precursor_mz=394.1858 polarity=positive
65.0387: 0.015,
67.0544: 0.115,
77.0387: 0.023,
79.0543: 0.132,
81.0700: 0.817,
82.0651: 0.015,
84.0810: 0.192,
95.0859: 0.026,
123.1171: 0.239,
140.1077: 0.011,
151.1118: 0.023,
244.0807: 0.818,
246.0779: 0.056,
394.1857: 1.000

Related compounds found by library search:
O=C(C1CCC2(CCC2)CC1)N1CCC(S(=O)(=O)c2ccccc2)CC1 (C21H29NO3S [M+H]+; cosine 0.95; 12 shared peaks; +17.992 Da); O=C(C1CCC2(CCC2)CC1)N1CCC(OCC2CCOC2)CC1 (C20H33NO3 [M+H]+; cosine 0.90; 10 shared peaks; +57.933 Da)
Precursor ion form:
[M+H]+
Molecular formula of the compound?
C21H28FNO3S
Note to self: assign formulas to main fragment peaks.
244.0807 C11H15FNO2S+, 123.1171 C9H15+, 84.0810 C5H10N+, 81.0700 C6H9+, 79.0543 C6H7+, 67.0544 C5H7+
Fingerprint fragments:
84.0810 = tetrahydropyridinium (piperidine type), 77.0387 = phenyl
Proposed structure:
O=C(C1CCC2(CCC2)CC1)N1CCC(S(=O)(=O)c2ccc(F)cc2)CC1
Which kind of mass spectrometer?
Bruker timsTOF Pro 2
Which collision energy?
20/40/60 eV combined
Collision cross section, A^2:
196.3
